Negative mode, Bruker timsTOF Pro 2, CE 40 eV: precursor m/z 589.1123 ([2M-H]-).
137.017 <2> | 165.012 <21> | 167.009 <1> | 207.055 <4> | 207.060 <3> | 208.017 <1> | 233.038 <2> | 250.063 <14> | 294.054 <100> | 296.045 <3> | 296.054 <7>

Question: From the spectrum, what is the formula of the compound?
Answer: C14H14ClNO4
Question: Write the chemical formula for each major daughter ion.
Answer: 294.054 C14H13ClNO4-, 250.063 C13H13ClNO2-, 165.012 C9H6ClO-
Question: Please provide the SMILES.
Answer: Cc1c(C(=O)NC(C)(C)C(=O)O)oc2c(Cl)cccc12
